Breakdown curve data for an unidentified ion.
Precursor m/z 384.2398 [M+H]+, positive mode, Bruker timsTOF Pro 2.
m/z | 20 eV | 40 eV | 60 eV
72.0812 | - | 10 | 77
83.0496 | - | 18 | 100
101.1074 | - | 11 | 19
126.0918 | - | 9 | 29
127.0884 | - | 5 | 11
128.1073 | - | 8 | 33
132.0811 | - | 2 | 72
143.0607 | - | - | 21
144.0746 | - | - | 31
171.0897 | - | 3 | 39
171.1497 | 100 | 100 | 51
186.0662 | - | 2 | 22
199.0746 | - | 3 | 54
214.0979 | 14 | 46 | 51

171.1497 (C9H19N2O+) is most intense at low collision energy but is overtaken by 83.0496 (C5H7O+) at high collision energy.
Annotate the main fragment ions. 214.0979 C12H12N3O+, 186.0662 C10H8N3O+, 171.1497 C9H19N2O+, 143.0607 C9H7N2+, 128.1073 C7H14NO+, 127.0884 C6H11N2O+, 126.0918 C7H12NO+, 101.1074 C5H13N2+. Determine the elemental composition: C21H29N5O2. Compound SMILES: CCc1c(NC(=O)N2CCN(CC)C3(CCOC3)C2)cnn1-c1ccccc1.
